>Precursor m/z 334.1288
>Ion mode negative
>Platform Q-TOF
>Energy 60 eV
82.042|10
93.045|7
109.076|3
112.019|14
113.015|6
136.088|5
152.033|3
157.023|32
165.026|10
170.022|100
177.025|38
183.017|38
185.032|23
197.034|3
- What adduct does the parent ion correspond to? [M-H]-
- Candidate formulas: C16H16F3N5 (+0.9 ppm), C12H21F4NO5 (+1.5 ppm), C12H22ClF4N3O (-8.0 ppm); 51 CHNOPSFCl formulas within 10 ppm
- State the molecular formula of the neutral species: C16H16F3N5
- Precursor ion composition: C16H15F3N5-
- Label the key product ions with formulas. 183.017 C8H2F3N2-, 177.025 C9H3F2N2-, 170.022 C8H3F3N-
- Annotation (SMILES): N#Cc1cc(C(F)(F)F)ccc1NCc1nnc2n1CCCCC2
